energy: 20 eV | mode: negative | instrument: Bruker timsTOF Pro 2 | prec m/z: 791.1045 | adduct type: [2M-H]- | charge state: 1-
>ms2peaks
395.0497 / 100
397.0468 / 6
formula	C15H16N4O5S2
